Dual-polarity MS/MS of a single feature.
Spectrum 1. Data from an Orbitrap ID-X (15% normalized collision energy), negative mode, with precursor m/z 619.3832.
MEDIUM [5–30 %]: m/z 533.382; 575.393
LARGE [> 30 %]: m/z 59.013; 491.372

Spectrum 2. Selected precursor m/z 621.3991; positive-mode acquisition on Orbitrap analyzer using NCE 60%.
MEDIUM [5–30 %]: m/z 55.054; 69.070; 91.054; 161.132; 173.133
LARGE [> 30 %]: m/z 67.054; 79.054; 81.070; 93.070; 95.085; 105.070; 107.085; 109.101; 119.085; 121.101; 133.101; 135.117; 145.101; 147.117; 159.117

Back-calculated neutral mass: 620.3905 from 619.3832 as [M-H]-, 620.3918 from 621.3991 as [M+H]+.
Q: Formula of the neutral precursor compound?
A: C35H56O9
Q: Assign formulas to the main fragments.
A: from the [M-H]- precursor, 575.393 C34H55O7-, 533.382 C32H53O6-, 491.372 C30H51O5-, 59.013 C2H3O2-
Q: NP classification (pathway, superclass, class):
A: Terpenoids > Triterpenoids
Q: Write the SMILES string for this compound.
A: C=C(C)C(O)CCC(C)(O)C1(O)CCC2(C)C1C(OC(C)=O)CC1C3(C)CCC(OC(=O)CC(=O)O)C(C)(C)C3CCC12C
